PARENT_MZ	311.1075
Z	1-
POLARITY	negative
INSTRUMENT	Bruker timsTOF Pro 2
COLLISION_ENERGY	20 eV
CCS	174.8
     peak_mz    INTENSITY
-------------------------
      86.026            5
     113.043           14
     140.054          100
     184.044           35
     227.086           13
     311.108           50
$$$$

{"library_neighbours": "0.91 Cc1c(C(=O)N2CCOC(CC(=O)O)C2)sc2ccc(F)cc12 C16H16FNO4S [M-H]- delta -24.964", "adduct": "[M-H]-", "formula": "C14H20N2O4S", "fragments": "227.086 C10H15N2O2S-; 140.054 C7H10NS-; 86.026 C3H4NO2-", "smiles": "CC(C)(C)c1ncsc1C(=O)N1CCOC(CC(=O)O)C1"}
